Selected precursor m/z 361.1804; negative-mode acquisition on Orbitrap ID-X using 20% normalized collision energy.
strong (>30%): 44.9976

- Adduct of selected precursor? [M+HCOO]-
- Give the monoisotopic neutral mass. 316.1821
- Provide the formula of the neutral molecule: C15H28N2O3S
- Equivalents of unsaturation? 3
- Substructures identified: sulfone, urea, piperidine
- Molecular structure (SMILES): CC(C)CS(=O)(=O)C1CCN(C(=O)NC2CCCC2)CC1
